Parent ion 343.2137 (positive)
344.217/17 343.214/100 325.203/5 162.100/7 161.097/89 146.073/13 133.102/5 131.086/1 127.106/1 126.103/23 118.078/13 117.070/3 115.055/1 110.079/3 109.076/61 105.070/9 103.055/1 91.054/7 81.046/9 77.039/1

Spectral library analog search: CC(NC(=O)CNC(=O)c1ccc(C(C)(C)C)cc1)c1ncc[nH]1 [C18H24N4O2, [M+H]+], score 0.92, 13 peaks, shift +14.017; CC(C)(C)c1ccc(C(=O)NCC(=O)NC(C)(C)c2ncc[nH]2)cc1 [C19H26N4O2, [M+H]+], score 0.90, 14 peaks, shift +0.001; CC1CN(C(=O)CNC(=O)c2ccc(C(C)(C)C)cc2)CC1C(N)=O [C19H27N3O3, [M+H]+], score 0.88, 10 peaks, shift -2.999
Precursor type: [M+H]+
Formulas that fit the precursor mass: C17H31N2O3P (-2.4 ppm), C19H26N4O2 (+2.5 ppm), C16H32F2O3S (+7.0 ppm), C12H31N4O5P (+9.4 ppm); 33 CHNOPSFCl formulas within 10 ppm
Formula: C19H26N4O2
Assigned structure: CCn1ccnc1CNC(=O)CNC(=O)c1ccc(C(C)(C)C)cc1
Which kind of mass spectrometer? Bruker timsTOF Pro 2
Which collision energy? 20/40/60 eV combined
CCS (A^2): 191.8
